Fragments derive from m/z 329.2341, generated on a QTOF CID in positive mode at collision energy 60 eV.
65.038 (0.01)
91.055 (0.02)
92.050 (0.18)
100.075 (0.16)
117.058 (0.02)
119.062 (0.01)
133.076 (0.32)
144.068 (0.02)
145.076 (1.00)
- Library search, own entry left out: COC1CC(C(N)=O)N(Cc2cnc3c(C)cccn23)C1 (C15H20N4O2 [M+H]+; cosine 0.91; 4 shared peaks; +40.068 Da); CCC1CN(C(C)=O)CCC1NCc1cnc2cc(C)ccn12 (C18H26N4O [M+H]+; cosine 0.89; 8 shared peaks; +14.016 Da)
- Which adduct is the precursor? [M+H]+
- Neutral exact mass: 328.2263
- Elemental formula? C19H28N4O
- Note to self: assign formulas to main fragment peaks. 145.076 C9H9N2+; 133.076 C8H9N2+; 92.050 C6H6N+
- Which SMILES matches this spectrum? C1C(CN2CCOCC2)CCCN1Cc1cnc2cc(C)ccn12
